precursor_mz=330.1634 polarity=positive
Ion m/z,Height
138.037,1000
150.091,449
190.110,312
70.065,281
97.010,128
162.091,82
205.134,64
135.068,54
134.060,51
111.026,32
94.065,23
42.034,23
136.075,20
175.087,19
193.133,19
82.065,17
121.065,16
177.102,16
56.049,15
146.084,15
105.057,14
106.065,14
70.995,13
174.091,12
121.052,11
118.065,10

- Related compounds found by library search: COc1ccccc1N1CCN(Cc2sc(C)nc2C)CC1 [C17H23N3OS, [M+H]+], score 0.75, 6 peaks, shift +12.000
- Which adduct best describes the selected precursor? [M+H]+
- Neutral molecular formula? C18H23N3OS
- Assign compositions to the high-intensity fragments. 190.110 C11H14N2O+, 162.091 C10H12NO+, 150.091 C9H12NO+, 138.037 C7H8NS+, 70.065 C4H8N+
- Name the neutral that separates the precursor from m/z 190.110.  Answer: C7H10NS
- Identify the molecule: 1-({4H,5H,6H-cyclopenta[d][1,3]thiazol-2-yl}methyl)-4-(2-methoxyphenyl)piperazine
- Putative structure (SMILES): C1CN(Cc2nc3c(s2)CCC3)CCN1c1ccccc1OC
- MS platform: Orbitrap ID-X
- Collision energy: NCE 60%
